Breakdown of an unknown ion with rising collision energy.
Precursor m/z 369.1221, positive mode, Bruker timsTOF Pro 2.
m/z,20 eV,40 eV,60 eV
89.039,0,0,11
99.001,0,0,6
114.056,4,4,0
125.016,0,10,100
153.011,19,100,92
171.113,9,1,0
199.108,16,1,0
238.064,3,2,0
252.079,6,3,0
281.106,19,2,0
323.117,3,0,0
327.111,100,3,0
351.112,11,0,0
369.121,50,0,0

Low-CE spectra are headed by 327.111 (C15H20ClN2O4+); high-CE spectra are headed by 125.016 (C7H6Cl+).
Q: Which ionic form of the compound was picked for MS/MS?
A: [M+H]+
Q: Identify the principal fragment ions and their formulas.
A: 351.112 C17H20ClN2O4+, 327.111 C15H20ClN2O4+, 281.106 C14H18ClN2O2+, 199.108 C9H15N2O3+, 153.011 C8H6ClO+, 125.016 C7H6Cl+, 89.039 C7H5+
Q: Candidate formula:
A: C17H21ClN2O5
Q: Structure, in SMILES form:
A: c1cc(C(=O)N2CCOC(CN(CC(=O)O)C(C)=O)C2)cc(C)c1Cl
